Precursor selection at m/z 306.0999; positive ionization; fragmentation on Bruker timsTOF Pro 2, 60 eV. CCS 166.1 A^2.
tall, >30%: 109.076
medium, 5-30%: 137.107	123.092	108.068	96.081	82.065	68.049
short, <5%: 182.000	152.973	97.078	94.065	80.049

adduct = [M+H]+
formula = C11H14F3N5S
name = N-[(1-ethyl-3,5-dimethyl-1H-pyrazol-4-yl)methyl]-5-(trifluoromethyl)-1,3,4-thiadiazol-2-amine
smiles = FC(F)(F)c1nnc(NCc2c(C)nn(CC)c2C)s1
